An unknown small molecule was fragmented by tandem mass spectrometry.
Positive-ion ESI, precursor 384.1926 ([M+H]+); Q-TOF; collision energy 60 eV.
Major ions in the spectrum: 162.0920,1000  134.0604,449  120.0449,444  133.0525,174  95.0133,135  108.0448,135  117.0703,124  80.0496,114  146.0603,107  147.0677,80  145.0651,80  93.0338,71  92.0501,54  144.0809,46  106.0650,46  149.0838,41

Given [M+H]+, one obtains M = 384.1926 - 1.0073 = 383.1853 Da.
Against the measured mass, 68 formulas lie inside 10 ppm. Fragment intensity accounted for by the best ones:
C14H25N9O2S +0.3 ppm, 94%
C18H26FN3O5 -0.8 ppm, 94%
C21H25N3O4 +2.1 ppm, 94%
C19H30NO5P -2.2 ppm, 94%
C15H26N7O3P +4.8 ppm, 97%
Equal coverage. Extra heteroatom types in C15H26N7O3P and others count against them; C21H25N3O4 stands (+2.1 ppm, RDBE 11).
Fragment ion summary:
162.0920 C10H12NO+, loss of C11H14N2O3
134.0604 C8H8NO+, loss of C13H18N2O3
133.0525 C8H7NO+, loss of C13H19N2O3
120.0449 C7H6NO+, loss of C14H20N2O3
117.0703 C9H9+, loss of C12H17N3O4
108.0448 C6H6NO+, loss of C15H20N2O3
95.0133 C5H3O2+, loss of C16H23N3O2
Structural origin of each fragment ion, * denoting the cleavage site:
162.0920 *CN1c2ccccc2OCC1C
134.0604 *C1COc2ccccc2N1*
133.0525 *C1COc2ccccc2N1*
108.0448 *C(=O)N1CCC(*)CC1
Annotation: CC1COc2ccccc2N1CC(=O)NC1CCN(C(=O)c2ccco2)CC1, C21H25N3O4
